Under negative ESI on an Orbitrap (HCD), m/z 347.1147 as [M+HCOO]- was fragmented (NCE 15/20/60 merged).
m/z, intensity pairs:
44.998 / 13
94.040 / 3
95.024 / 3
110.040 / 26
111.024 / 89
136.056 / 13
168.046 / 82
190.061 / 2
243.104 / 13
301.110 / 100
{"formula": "C15H15FN4O2", "groups": "amide, benzene ring, aryl fluoride", "name": "2-(4-fluorophenoxy)-N-[1-(pyrazin-2-yl)azetidin-3-yl]acetamide", "smiles": "O=C(COc1ccc(F)cc1)NC1CN(c2cnccn2)C1"}
